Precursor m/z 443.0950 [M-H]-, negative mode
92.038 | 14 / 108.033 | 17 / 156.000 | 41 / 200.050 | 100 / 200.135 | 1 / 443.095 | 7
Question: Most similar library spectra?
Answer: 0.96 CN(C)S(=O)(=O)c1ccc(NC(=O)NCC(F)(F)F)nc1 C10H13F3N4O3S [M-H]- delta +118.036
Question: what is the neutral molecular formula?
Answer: C21H21ClN4O3S
Question: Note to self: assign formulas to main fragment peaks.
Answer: 200.050 C7H10N3O2S-, 92.038 C5H4N2-
Question: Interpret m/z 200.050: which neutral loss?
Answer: C14H10ClNO
Question: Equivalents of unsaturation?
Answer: 13
Question: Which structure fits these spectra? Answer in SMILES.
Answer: CN(C)S(=O)(=O)c1ccc(NC(=O)NC(c2ccccc2)c2cccc(Cl)c2)nc1
Question: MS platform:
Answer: Bruker timsTOF Pro 2
Question: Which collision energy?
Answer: 20/40/60 eV combined
Question: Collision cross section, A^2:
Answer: 212.8
